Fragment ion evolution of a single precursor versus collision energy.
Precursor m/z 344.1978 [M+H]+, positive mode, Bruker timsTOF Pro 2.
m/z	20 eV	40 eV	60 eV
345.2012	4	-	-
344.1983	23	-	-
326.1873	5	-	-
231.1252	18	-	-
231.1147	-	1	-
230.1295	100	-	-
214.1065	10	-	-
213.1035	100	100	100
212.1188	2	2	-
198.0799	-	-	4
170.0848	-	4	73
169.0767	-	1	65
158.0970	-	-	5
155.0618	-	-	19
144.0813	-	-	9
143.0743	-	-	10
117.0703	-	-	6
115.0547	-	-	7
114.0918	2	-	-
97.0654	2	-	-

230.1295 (C13H16N3O+) rules the low-energy spectrum, and 213.1035 (C13H13N2O+) rules the high-energy one.
Q: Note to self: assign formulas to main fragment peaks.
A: 230.1295 C13H16N3O+; 213.1035 C13H13N2O+; 170.0848 C11H10N2+; 169.0767 C11H9N2+
Q: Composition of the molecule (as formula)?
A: C19H25N3O3
Q: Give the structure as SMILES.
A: C1COCCC1(CO)NC(=O)c1cc(C)n(-c2cc(C)cc(C)c2)n1
